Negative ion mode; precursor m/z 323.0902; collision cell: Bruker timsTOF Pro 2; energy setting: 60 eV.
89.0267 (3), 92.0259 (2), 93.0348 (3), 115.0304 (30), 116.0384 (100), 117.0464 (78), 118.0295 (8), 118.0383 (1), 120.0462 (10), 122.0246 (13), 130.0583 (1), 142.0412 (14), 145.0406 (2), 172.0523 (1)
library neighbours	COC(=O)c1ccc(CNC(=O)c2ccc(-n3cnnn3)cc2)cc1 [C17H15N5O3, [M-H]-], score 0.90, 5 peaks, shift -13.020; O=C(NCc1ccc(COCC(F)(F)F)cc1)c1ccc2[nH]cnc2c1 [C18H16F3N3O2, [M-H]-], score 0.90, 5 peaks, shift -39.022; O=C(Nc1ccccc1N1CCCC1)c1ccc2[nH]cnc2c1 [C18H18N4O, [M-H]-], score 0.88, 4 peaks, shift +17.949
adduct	[M-H]-
formula	C15H12N6O3
fragments	122.0246 C6H4NO2-, 120.0462 C7H6NO-, 117.0464 C7H5N2-, 116.0384 C7H4N2-, 115.0304 C7H3N2-
name	N-[(4-nitrophenyl)methyl]-3-(1H-1,2,3,4-tetrazol-1-yl)benzamide
smiles	O=C(NCc1ccc([N+](=O)[O-])cc1)c1cccc(-n2cnnn2)c1
